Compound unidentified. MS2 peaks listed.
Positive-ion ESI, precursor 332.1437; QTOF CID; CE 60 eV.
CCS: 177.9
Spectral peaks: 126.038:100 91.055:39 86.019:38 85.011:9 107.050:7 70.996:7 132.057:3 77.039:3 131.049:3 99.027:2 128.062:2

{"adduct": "[M+H]+", "formula": "C17H21N3O2S", "smiles": "C=CCOc1ccccc1CNC(=O)NCc1nc(C)c(C)s1"}
